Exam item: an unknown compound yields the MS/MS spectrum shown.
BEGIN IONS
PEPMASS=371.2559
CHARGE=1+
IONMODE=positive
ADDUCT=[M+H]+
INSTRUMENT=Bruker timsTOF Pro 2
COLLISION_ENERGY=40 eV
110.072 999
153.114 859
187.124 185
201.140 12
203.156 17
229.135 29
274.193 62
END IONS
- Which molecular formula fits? C20H30N6O
- Putative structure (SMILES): Cc1cccc(N2CCN(C(=O)CN(C)Cc3nnc(C)n3C)CC2)c1C
